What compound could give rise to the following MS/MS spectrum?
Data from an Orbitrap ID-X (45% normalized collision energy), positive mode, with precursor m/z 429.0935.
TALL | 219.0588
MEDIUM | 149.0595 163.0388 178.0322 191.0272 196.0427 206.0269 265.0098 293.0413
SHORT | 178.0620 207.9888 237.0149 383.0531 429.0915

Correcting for [M+H]+, the parent compound comes out at 429.0935 - 1.0073 = 428.0862 Da.
Elemental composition C21H20N2O4S2 (-0.5 ppm, RDBE 13), picked from 155 formulas within 5 ppm.
Peak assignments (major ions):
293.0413 C13H13N2O2S2+, loss of C8H8O2
265.0098 C11H9N2O2S2+, loss of C10H12O2
219.0588 C11H11N2OS+, loss of C10H10O3S
191.0272 C9H7N2OS+, loss of C12H14O3S
178.0620 C10H10O3+, loss of C11H11N2OS2
163.0388 C9H7O3+, loss of C12H14N2OS2
149.0595 C9H9O2+, loss of C12H12N2O2S2
Putative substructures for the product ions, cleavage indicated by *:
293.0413 *C(=O)CSc1nc2sc3c(c2c(=O)n1CC)CCC3
265.0098 *C(=O)CSc1nc2sc3c(c2c(=O)n1*)CCC3
219.0588 *c1nc2sc3c(c2c(=O)n1CC)CCC3
191.0272 *c1nc2sc3c(c2c(=O)n1*)CCC3
With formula C21H20N2O4S2, the structure that explains the spectrum is CCn1c(SCC(=O)c2ccc3c(c2)OCCO3)nc2sc3c(c2c1=O)CCC3.
